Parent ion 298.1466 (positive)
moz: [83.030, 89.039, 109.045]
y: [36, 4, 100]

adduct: [M+H]+
neutral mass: 297.1390
formula: C16H16FN5
groups: tertiary amine, nitrile, benzene ring, piperazine, aryl fluoride
smiles: N#Cc1nccnc1N1CCN(Cc2cccc(F)c2)CC1
name: 3-{4-[(3-fluorophenyl)methyl]piperazin-1-yl}pyrazine-2-carbonitrile
instrument: Bruker timsTOF Pro 2
collision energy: 60 eV
ccs: 173.5
